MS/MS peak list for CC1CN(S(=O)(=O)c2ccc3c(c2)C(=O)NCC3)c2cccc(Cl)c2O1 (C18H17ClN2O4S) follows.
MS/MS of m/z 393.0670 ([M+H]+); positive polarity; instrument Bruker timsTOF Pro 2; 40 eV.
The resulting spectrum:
(146.061, 25) (C9H8NO+)
(147.069, 53)
(154.006, 100) (C7H5ClNO+)
(154.043, 12) (C8H9ClN+)
(167.015, 8) (C8H7O2S+)
(182.038, 74) (C9H9ClNO+)
(183.045, 33)
(212.038, 7) (C9H10NO3S+)
Ion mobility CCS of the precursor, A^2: 178.7
